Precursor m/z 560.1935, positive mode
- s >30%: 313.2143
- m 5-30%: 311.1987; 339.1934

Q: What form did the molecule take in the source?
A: [M+H]+
Q: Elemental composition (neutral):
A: C26H31Cl2N7O3
Q: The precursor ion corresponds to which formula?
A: C26H32Cl2N7O3+
Q: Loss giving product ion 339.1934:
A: C8H9Cl2NO2
Q: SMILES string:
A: CCN1CCN(c2ccc(Nc3cc(N(C)C(=O)Nc4c(Cl)c(OC)cc(OC)c4Cl)ncn3)cc2)CC1
Q: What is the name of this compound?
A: Infigratinib
Q: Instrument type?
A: Orbitrap ID-X
Q: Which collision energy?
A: NCE 30%
